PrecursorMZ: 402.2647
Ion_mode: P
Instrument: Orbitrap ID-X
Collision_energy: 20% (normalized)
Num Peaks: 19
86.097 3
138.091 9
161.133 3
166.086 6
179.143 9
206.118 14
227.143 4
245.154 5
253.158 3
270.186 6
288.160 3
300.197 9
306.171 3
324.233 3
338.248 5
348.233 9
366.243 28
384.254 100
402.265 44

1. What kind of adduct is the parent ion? [M+H]+
2. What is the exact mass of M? 401.2566
3. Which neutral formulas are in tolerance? C21H36FNO5 (-0.8 ppm), C15H37FN5O4P (+1.8 ppm), C24H35NO4 (+2.0 ppm); 17 CHNOPSFCl formulas within 5 ppm
4. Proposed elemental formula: C24H35NO4
5. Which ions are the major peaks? 384.254 C24H34NO3+; 366.243 C24H32NO2+; 206.118 C12H16NO2+
6. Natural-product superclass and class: Alkaloids / Pseudoalkaloids
7. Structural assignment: CC1=CC2C=C(C)C(C)C3C(CC(C)C)NC(=O)C23C(=O)C=CC(O)C(O)CC1
8. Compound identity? Aspochalasin D
